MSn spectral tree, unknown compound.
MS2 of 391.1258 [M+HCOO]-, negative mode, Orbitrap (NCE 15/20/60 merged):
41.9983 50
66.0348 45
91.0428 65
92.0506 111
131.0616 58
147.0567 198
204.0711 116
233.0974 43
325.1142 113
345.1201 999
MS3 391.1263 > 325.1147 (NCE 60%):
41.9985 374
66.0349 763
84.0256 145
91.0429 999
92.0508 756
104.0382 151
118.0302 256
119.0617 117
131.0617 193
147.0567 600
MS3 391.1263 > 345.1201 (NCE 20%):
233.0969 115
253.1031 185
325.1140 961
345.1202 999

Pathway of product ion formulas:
C15H21F2N4O4S- -(CH2O2)-> C14H19F2N4O2S-
1. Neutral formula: C14H20F2N4O2S
2. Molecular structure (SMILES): CN=S(=O)(c1ccc(NC(=O)N2CCC(F)(F)C2)cc1)N(C)C
